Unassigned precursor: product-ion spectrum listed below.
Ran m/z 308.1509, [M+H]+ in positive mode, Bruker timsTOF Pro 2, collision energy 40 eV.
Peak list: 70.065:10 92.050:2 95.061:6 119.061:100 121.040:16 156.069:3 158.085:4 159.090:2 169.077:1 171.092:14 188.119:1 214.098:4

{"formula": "C17H17N5O", "groups": "urea; benzene ring; pyridine; pyrrolidine; imidazole", "smiles": "O=C(Nc1ccncc1)N1CCCC1c1nc2ccccc2[nH]1"}
